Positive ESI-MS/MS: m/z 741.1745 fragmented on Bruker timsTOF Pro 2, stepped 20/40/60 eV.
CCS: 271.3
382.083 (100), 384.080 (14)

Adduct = [2M+Na]+
Formula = C19H18ClNO4
